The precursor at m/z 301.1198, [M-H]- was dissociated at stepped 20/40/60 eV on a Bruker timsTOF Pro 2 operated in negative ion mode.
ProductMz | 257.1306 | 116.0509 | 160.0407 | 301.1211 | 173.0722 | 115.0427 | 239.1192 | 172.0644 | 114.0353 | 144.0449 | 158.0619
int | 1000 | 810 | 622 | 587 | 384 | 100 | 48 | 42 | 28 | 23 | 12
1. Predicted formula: C16H18N2O4
2. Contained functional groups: carboxylic acid, amide, benzene ring, indole
3. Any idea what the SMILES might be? O=C(O)CN(C(=O)c1cccc2cc[nH]c12)C1CCOCC1
